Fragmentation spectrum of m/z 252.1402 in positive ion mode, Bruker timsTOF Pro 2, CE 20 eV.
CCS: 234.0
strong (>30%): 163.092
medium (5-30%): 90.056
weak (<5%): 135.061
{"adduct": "[M+H]+", "neutral_mass": "251.1322", "precursor_ion": "C14H19FNO2+", "fragments": "163.092 C11H12F+; 135.061 C9H8F+; 90.056 C3H8NO2+", "formula": "C14H18FNO2", "rdbe": "6", "groups": "amide; methoxy; benzene ring; aryl fluoride", "smiles": "COCC(=O)NC1c2cccc(F)c2CCC1C", "name": "N-(5-fluoro-2-methyl-1,2,3,4-tetrahydronaphthalen-1-yl)-2-methoxyacetamide"}
